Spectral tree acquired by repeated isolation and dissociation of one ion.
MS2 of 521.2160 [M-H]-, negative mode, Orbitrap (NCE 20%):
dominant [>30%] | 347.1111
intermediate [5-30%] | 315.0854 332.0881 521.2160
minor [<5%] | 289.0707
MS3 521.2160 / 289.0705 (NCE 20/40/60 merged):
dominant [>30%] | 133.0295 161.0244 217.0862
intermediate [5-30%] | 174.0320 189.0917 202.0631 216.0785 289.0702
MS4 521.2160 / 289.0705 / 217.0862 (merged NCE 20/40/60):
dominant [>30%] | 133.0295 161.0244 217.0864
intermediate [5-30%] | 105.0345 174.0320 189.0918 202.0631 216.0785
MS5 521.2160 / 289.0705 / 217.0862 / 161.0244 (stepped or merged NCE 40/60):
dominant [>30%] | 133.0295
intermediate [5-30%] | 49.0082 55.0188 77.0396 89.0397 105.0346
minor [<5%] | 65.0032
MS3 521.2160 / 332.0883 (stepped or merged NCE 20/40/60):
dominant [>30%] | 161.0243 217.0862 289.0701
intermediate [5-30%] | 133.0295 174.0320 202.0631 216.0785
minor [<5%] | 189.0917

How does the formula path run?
C30H33O8-, minus C15H20O2 gives C15H13O6-, minus C2O3 gives C13H13O3-, minus C4H8 gives C9H5O3-
C30H33O8-, minus C13H17O gives C17H16O7-
Formula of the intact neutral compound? C30H34O8
What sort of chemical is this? Benzenoids > Phenols > Benzenediols
Write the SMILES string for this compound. COC(=O)C1(Cc2ccc(O)c(CC=C(C)C)c2)OC(=O)C(OC)=C1c1cc(O)c(O)c(CC=C(C)C)c1
